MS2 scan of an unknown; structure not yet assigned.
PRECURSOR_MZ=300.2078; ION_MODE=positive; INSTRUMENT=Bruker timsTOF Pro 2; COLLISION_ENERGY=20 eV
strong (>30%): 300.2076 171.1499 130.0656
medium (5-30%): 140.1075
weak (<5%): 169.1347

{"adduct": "[M+H]+", "formula": "C18H25N3O", "smiles": "CC1CC(C(=O)N(C)Cc2cc3ccccc3[nH]2)CCN1C"}
